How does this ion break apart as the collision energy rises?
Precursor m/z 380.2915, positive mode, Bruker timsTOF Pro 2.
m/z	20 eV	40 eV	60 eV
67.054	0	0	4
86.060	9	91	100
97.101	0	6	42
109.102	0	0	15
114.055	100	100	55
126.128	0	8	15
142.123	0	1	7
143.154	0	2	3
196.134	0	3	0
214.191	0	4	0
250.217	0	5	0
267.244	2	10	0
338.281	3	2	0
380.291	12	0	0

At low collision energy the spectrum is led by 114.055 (C5H8NO2+); at high energy, 86.060 (C4H8NO+) takes over.
adduct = [M+H]+
formula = C21H37N3O3
smiles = CC(=O)N(C)CC(=O)NCC1CCC(CNC(=O)C2CCC(C)CC2)CC1
